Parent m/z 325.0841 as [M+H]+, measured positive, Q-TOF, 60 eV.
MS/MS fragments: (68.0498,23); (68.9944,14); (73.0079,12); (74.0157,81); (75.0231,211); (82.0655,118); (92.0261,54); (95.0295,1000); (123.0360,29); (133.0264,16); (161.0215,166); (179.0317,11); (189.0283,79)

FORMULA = C12H15F3N2O3S
SMILES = NCC1CCN(S(=O)(=O)c2cccc(OC(F)(F)F)c2)C1
NAME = 1-{1-[3-(trifluoromethoxy)benzenesulfonyl]pyrrolidin-3-yl}methanamine
